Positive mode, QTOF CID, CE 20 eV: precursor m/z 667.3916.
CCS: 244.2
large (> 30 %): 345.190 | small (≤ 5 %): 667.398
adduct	[2M+Na]+
neutral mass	322.2005
formula	C16H26N4O3
